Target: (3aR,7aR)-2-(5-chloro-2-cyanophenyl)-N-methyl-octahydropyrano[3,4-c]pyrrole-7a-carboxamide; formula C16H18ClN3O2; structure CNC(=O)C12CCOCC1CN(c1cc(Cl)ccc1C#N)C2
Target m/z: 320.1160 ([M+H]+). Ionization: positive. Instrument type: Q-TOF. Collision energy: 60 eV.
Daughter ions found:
77.0387 19 C6H5+
135.9955 32 C7H3ClN+
138.0113 29 C7H5ClN+
163.0067 69 C8H4ClN2+
165.0217 60 C8H6ClN2+
167.0717 53
168.0687 85 C11H8N2+
180.0808 39
181.0820 48
193.0765 27 C13H9N2+
195.0924 27 C13H11N2+
201.0344 23
203.0373 100 C11H8ClN2+
214.0426 30 C13H9ClN+
215.0392 45 C12H8ClN2+
216.0432 38
217.0419 29 C13H10ClO+
229.0530 26 C13H10ClN2+
